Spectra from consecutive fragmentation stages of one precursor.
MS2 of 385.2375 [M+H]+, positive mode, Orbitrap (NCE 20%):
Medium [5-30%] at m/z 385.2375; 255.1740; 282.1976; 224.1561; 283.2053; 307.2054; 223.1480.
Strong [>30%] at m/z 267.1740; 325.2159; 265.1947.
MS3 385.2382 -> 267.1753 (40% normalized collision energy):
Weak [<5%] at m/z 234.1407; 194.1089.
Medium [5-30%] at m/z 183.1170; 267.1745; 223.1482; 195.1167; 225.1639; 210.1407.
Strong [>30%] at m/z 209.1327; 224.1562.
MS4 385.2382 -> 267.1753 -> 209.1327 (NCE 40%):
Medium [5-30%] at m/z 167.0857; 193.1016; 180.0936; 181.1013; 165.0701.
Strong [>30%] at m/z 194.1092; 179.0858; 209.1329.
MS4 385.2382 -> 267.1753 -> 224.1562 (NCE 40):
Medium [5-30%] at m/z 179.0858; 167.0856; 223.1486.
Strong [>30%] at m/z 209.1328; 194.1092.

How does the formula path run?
C24H33O4+ -(C5H10O3)-> C19H23O+ -(C3H6O)-> C16H17+
C24H33O4+ -(C5H10O3)-> C19H23O+ -(C2H3O)-> C17H20+
FORMULA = C24H32O4
CLASS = Pregnane steroids
SMILES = CC(=O)OC1(C(C)=O)CCC2C3C=C(C)C4=CC(=O)CCC4(C)C3CCC21C
NAME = Megestrol acetate
